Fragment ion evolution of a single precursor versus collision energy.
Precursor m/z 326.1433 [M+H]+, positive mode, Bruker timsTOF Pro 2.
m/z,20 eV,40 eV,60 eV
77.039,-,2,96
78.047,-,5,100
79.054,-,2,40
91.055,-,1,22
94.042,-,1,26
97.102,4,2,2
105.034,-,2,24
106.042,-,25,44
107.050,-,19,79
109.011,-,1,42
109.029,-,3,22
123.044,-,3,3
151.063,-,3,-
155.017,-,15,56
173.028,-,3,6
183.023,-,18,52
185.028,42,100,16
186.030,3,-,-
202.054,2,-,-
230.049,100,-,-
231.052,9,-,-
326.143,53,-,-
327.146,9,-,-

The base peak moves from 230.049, C9H12NO4S+, at the lowest energy to 78.047, C6H6+, at the highest.
Key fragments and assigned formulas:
230.049 C9H12NO4S+; 185.028 C8H9O3S+; 155.017 C7H7O2S+; 109.029 C6H5O2+; 109.011 C6H5S+; 107.050 C7H7O+; 106.042 C7H6O+; 105.034 C7H5O+
Which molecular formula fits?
C16H23NO4S
Tentative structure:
C1CCCCCC1NC(=O)COc1ccc(S(C)(=O)=O)cc1
